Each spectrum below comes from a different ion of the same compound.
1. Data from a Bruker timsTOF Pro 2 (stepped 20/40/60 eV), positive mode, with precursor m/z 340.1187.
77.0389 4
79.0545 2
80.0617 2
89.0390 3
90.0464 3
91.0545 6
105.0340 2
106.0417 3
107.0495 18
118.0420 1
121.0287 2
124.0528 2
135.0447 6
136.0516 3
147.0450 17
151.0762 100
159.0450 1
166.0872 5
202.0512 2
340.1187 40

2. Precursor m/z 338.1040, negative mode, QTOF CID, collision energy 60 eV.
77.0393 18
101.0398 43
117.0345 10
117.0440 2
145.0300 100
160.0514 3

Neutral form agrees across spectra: 339.1114 from 340.1187 as [M+H]+, 339.1113 from 338.1040 as [M-H]-.
{"formula": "C19H17NO5", "fragments": "from the [M-H]- precursor, 145.0300 C9H5O2-, 117.0345 C8H5O-, 101.0398 C8H5-, 77.0393 C6H5-", "smiles": "c1cc(OC)c(OC)cc1CNC(=O)c1cc(=O)c2ccccc2o1", "name": "N-[(3,4-dimethoxyphenyl)methyl]-4-oxo-4H-chromene-2-carboxamide"}
